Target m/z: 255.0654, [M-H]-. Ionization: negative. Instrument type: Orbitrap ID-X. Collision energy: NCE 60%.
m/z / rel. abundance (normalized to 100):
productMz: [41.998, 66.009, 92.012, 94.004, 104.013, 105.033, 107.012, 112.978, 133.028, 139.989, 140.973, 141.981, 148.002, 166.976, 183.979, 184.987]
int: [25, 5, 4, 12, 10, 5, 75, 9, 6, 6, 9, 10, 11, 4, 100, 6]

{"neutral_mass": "256.0727", "precursor_ion": "C10H12ClN4O2-", "fragments": "184.987 C5H2ClN4O2-; 183.979 C5HClN4O2-; 166.976 C5ClN4O-; 148.002 C5N4O2-; 139.989 C4HClN4-; 104.013 C4N4-; 41.998 CNO-", "diagnostic_ions": "41.998 = cyanate", "formula": "C10H13ClN4O2", "rdbe": "6", "class": "Purines and purine derivatives", "groups": "imidazole; pyrimidine; aryl chloride", "smiles": "CCCCCn1c(=O)[nH]c(=O)c2[nH]c(Cl)nc21"}
